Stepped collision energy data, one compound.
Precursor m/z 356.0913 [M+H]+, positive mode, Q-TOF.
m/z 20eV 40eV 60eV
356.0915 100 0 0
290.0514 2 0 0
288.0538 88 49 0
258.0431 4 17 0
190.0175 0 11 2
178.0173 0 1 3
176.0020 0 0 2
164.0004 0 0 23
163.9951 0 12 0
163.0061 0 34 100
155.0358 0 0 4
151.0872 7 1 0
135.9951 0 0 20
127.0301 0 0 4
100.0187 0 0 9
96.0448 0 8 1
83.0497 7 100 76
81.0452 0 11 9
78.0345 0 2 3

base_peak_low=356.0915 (C17H15ClN5O2+); base_peak_high=163.0061 (C8H4ClN2+)
FRAGMENTS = 288.0538 C14H11ClN3O2+, 258.0431 C13H9ClN3O+, 190.0175 C9H5ClN3+, 163.0061 C8H4ClN2+, 135.9951 C7H3ClN+, 83.0497 C5H7O+, 81.0452 C4H5N2+
FORMULA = C17H14ClN5O2
SMILES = N#Cc1cc(-c2nnc(C3OCCC3Cn3cccn3)o2)ccc1Cl
NAME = 2-chloro-5-{5-[(2S,3S)-3-[(1H-pyrazol-1-yl)methyl]oxolan-2-yl]-1,3,4-oxadiazol-2-yl}benzonitrile
